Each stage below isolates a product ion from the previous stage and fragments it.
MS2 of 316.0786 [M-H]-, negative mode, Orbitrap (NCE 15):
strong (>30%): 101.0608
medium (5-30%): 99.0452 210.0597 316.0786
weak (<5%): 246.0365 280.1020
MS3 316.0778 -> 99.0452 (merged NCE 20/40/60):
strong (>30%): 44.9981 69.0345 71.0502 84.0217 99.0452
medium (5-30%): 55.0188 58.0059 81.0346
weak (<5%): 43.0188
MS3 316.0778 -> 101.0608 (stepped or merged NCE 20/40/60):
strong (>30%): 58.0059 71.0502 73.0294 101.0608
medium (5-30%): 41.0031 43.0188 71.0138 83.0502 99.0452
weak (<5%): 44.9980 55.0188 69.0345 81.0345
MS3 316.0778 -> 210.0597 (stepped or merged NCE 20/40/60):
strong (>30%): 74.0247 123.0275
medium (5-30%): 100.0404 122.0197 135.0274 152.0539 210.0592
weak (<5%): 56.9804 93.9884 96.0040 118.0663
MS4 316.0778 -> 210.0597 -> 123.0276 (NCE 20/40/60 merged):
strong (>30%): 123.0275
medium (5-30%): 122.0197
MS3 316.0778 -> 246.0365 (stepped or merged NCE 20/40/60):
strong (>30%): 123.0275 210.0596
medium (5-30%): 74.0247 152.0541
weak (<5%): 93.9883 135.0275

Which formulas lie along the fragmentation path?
C14H19ClNO3S- -(C9H12ClNOS)-> C5H7O2-
C14H19ClNO3S- -(C9H10ClNOS)-> C5H9O2-
C14H19ClNO3S- -(C4H7ClO)-> C10H12NO2S- -(C3H5NO2)-> C7H7S-
C14H19ClNO3S- -(C4H6O)-> C10H13ClNO2S-
Provide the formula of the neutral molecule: C14H20ClNO3S. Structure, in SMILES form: C(CCCNC(=O)C(O)C1(O)CCC1)c1ccc(Cl)s1.
